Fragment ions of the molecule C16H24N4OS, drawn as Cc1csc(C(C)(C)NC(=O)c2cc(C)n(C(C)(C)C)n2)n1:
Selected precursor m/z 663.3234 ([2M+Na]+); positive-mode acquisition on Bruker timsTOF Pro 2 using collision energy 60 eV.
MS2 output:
{"MZ": [204.111, 287.095, 343.157], "relInt": [27, 128, 999], "assignment": ["C9H15N3NaO+", "C12H16N4NaOS+", "C16H24N4NaOS+"]}
